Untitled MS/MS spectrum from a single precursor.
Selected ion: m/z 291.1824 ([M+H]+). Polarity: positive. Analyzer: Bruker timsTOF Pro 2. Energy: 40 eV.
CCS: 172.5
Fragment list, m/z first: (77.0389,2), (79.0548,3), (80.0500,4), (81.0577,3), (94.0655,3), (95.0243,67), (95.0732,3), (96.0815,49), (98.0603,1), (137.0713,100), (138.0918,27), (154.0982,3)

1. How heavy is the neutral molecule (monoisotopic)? 290.1743
2. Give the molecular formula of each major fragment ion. 138.0918 C8H12NO+, 137.0713 C7H9N2O+, 96.0815 C6H10N+, 95.0243 C4H3N2O+, 94.0655 C6H8N+, 80.0500 C5H6N+
3. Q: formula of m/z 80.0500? C5H6N+
4. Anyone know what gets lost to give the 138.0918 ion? C7H11N3O
5. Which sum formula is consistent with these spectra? C15H22N4O2
6. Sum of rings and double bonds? 7
7. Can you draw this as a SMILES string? Cc1noc(C)c1C(C)(C)NC(=O)c1ccn(C(C)C)n1
